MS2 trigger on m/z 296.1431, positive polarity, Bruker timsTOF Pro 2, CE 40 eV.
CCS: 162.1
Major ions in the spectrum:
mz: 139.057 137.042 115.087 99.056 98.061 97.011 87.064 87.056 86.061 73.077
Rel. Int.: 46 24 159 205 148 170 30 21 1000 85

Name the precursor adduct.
[M+H]+
What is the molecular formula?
C14H21N3O2S
Output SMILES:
c1csc(CC(C)CNC(=O)N2CCNC(=O)CC2)c1
